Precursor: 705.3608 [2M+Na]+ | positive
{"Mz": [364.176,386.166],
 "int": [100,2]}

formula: C18H23N5O2
precursor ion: C36H46N10NaO4+
instrument: Bruker timsTOF Pro 2
collision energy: 20 eV
ccs: 263.4
